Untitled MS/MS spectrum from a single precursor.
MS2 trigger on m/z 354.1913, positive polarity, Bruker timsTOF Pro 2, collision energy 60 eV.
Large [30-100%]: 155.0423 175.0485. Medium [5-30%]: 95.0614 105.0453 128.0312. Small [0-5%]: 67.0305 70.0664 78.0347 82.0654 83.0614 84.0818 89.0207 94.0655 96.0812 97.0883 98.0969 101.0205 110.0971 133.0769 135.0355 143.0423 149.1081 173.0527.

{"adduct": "[M+H]+", "neutral_mass": "353.1827", "precursor_ion": "C17H23F3N5+", "fragments": "175.0485 C7H6F3N2+; 155.0423 C7H5F2N2+; 128.0312 C6H4F2N+; 105.0453 C6H5N2+; 95.0614 C5H7N2+", "formula": "C17H22F3N5", "rdbe": "8", "groups": "tertiary amine; aniline nitrogen; pyridine; piperidine; pyrazole; trifluoromethyl", "smiles": "CN1CCCC(CNc2ccnc(C(F)(F)F)c2)C1c1ccnn1C", "name": "N-{[(2R,3S)-1-methyl-2-(1-methyl-1H-pyrazol-5-yl)piperidin-3-yl]methyl}-2-(trifluoromethyl)pyridin-4-amine"}
